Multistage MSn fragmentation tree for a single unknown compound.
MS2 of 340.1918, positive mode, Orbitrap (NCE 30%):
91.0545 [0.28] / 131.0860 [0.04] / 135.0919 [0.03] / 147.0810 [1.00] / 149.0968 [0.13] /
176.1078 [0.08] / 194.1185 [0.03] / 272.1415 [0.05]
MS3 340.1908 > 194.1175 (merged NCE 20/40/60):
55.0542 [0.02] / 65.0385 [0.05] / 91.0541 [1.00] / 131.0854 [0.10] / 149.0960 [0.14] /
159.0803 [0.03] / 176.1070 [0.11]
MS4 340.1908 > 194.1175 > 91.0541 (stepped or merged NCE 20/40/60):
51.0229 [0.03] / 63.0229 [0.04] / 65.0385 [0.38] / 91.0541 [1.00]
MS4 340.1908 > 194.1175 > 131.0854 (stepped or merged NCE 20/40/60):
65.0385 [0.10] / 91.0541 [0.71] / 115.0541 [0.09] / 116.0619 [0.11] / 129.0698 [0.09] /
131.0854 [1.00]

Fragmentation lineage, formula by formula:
C21H26NO3+ -(C10H10O)-> C11H16NO2+ -(C4H9NO2)-> C7H7+
C21H26NO3+ -(C10H10O)-> C11H16NO2+ -(CH5NO2)-> C10H11+
{"adduct": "[M+H]+", "formula": "C21H25NO3", "smiles": "CC(O)(CCc1ccccc1)C(=O)NC1CCCOc2ccccc21"}
